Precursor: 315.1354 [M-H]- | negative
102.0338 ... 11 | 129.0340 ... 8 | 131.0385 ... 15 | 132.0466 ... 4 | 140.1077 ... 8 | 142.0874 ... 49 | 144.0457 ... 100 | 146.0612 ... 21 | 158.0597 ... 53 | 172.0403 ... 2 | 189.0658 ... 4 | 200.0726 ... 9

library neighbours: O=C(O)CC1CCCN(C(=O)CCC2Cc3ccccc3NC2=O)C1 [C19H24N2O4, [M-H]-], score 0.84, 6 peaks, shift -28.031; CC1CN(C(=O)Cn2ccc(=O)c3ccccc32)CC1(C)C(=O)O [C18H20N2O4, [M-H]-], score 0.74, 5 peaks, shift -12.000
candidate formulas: C17H20N2O4 (+1.2 ppm), C12H21ClN6O2 (+3.9 ppm), C10H25N2O7P (+8.7 ppm); 46 CHNOPSFCl formulas within 10 ppm
formula: C17H20N2O4
smiles: O=C(O)CC1CCN(C(=O)CN2Cc3ccccc3C2=O)CC1
instrument: Bruker timsTOF Pro 2
collision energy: 40 eV
ccs: 182.2
